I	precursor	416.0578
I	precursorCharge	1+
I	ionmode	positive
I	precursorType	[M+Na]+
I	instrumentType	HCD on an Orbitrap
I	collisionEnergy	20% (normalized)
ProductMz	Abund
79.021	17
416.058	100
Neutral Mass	393.0688
Formula	C17H20BrN3O3
